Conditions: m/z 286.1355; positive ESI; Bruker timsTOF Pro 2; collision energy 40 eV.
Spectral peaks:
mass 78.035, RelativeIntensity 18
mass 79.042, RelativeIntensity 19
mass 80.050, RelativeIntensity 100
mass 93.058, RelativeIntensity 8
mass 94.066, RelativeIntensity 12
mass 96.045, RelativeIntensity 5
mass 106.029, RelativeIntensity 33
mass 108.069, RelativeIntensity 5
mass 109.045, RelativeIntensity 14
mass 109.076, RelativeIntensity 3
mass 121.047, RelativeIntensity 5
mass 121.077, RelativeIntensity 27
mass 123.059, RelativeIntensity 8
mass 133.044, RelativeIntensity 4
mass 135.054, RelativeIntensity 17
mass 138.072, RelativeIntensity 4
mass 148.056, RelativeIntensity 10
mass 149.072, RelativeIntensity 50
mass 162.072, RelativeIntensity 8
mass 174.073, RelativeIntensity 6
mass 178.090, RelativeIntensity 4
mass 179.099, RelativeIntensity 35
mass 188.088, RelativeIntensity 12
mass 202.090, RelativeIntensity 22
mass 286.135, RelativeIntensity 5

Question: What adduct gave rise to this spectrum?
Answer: [M+H]+
Question: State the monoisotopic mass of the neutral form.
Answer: 285.1277
Question: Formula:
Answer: C16H16FN3O
Question: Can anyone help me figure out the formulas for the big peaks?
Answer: 202.090 C12H11FN2+; 179.099 C10H12FN2+; 162.072 C10H9FN+; 149.072 C8H9N2O+; 148.056 C9H7FN+; 109.045 C7H6F+; 106.029 C6H4NO+; 79.042 C5H5N+
Question: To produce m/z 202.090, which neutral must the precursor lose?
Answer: C4H6NO
Question: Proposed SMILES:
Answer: O=C(c1ccncc1)N1CCNCC1c1cccc(F)c1
Question: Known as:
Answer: 2-(3-fluorophenyl)-1-(pyridine-4-carbonyl)piperazine
